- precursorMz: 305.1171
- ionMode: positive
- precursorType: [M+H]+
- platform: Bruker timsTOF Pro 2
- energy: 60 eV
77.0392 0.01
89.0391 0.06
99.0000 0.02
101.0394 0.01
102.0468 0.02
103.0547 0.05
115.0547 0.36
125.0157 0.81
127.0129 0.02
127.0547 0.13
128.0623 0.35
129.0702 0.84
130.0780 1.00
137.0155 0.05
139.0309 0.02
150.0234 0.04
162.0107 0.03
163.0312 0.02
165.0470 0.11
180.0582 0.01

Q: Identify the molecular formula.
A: C15H17ClN4O
Q: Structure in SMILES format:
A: O=C(CCn1ccnn1)N1CCC(c2cccc(Cl)c2)C1
